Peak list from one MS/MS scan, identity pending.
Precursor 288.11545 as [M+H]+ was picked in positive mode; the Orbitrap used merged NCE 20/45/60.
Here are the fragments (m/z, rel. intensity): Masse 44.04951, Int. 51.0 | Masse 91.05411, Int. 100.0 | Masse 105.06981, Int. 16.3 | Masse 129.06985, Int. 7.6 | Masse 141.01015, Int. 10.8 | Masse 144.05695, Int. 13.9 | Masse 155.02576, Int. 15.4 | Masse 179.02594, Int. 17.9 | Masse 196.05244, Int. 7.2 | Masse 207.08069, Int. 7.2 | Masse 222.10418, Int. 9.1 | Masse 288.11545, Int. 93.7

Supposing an [M+H]+ ion, M works out to 288.11545 - 1.0073 = 287.1082 Da.
My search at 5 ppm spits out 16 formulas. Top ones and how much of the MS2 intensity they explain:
C12H15F2N3O3 +0.1 ppm, 90%
C17H18ClNO +1.7 ppm, 97%
C13H19FNO3P -1.7 ppm, 100%
C16H18NO2P +2.3 ppm, 100%
Fragments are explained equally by C17H18ClNO and C16H18NO2P; identified formula C17H18ClNO (+1.7 ppm, RDBE 9).
Identify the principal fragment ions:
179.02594 C10H8ClO+, loss of C7H11N
155.02576 C8H8ClO+, loss of C9H11N
141.01015 C7H6ClO+, loss of C10H13N
129.06985 C10H9+, loss of C7H10ClNO
105.06981 C8H9+, loss of C9H10ClNO
91.05411 C7H7+, loss of C10H12ClNO; benzyl/tropylium
44.04951 C2H6N+, loss of C15H13ClO
Substructure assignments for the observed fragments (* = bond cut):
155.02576 *CCc1cc(Cl)c(O)cc1*
141.01015 *Cc1cc(Cl)c(O)cc1*
105.06981 *CC(*)c1ccccc1
91.05411 *C(*)c1ccccc1
Best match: UNII-UGT5535REQ (C17H18ClNO), SMILES CN1CCc2cc(Cl)c(O)cc2C(c2ccccc2)C1
